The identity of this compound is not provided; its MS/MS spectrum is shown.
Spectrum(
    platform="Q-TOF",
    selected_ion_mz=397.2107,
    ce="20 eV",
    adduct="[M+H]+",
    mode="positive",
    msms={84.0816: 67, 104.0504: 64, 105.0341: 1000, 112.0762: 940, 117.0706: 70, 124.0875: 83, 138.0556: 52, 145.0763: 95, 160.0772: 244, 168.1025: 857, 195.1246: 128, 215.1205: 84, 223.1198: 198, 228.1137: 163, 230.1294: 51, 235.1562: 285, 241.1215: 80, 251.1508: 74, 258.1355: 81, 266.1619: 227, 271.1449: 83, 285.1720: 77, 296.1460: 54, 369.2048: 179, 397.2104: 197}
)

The [M+H]+ assignment implies a neutral mass of 397.2107 - 1.0073 = 396.2034 Da.
77 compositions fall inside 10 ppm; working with C19H24N8O2 (+3.0 ppm; RDBE 12).
Proposed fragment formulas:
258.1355 C13H16N5O+, loss of C6H9N3O
251.1508 C12H19N4O2+, loss of C7H6N4
235.1562 C12H19N4O+, loss of C7H6N4O
223.1198 C10H15N4O2+, loss of C9H10N4
195.1246 C9H15N4O+, loss of C10H10N4O
124.0875 C6H10N3+, loss of C13H15N5O2
112.0762 C6H10NO+, loss of C13H15N7O
84.0816 C5H10N+, loss of C14H15N7O2; tetrahydropyridinium (piperidine type)
Give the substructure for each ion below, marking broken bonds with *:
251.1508 *C(C)C(=O)N1CCC(c2nc(N(C)C)no2)CC1
223.1198 *C(=O)N1CCC(c2nc(N(C)C)no2)CC1
195.1246 *N1CCC(c2nc(N(C)C)no2)CC1
112.0762 *C(=O)N1CCC(*)CC1
Matched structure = 1-{4-[3-(dimethylamino)-1,2,4-oxadiazol-5-yl]piperidin-1-yl}-2-(5-phenyl-2H-1,2,3,4-tetrazol-2-yl)propan-1-one, C19H24N8O2, CC(C(=O)N1CCC(c2nc(N(C)C)no2)CC1)n1nnc(-c2ccccc2)n1
